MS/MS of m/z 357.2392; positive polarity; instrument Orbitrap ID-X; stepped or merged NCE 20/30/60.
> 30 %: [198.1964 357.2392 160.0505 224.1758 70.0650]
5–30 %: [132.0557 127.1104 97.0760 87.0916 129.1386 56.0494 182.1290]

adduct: [M+H]+
formula: C19H28N6O
smiles: CC(C)N1CCN(C2CCN(C(=O)Nc3cnn4ccccc34)C2)CC1
